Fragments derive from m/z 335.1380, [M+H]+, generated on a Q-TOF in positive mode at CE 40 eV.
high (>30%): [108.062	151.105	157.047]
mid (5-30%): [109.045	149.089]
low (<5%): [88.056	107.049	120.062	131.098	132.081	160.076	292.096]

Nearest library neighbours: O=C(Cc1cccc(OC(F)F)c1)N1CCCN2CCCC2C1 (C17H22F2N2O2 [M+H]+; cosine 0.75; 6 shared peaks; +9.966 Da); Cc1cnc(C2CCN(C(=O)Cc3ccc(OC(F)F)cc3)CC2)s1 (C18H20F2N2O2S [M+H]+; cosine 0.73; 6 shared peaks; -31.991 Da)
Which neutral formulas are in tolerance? C11H24ClFN2O6 (+0.1 ppm), C15H18F4N2O2 (+0.8 ppm), C10H19ClF4N6 (+3.4 ppm), C13H23F4O3P (-4.1 ppm); 64 CHNOPSFCl formulas within 10 ppm
Best-fit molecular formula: C15H18F4N2O2
Exercise: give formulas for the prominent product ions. 151.105 C6H13F2N2+, 149.089 C6H11F2N2+, 132.081 C9H10N+, 109.045 C7H6F+, 108.062 C4H8F2N+
To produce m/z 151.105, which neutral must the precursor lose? C9H6F2O2
Annotated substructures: amide; tertiary amine; benzene ring; piperazine
Structure, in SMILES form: FC(F)Oc1cccc(CC(=O)N2CCN(CC(F)F)CC2)c1
